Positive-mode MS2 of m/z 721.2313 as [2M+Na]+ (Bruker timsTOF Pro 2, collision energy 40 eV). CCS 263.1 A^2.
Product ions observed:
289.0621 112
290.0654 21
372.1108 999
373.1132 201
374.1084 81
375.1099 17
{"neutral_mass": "349.1209", "formula": "C15H19N5O3S", "rdbe": "9"}
